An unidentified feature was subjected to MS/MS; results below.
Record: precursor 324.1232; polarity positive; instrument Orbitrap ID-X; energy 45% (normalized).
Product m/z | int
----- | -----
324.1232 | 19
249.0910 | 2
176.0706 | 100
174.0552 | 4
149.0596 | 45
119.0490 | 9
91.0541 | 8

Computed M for [M+H]+: 324.1232 - 1.0073 = 323.1159
Exam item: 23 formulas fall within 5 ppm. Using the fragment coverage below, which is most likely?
C19H17NO4 +0.5 ppm, 100%
C9H15F2N7O4 +1.7 ppm, 100%
C14H18ClN5O2 +3.2 ppm, 100%
C13H18N5O3P +3.7 ppm, 100%
Candidate C19H17NO4 preferred (+0.5 ppm, RDBE 12); candidates such as C9H15F2N7O4 achieve the same coverage only with more heteroatom kinds.
Explained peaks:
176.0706 C10H10NO2+, loss of C9H8O2
174.0552 C10H8NO2+, loss of C9H10O2
149.0596 C9H9O2+, loss of C10H9NO2
119.0490 C8H7O+, loss of C11H11NO3
91.0541 C7H7+, loss of C12H11NO4; benzyl/tropylium
Which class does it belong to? Alkaloids and derivatives / Protoberberine alkaloids and derivatives
We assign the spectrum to (S)-Stylopine, formula C19H17NO4, SMILES C1Oc2ccc3c(c2O1)CN1CCc2cc4c(cc2C1C3)OCO4.
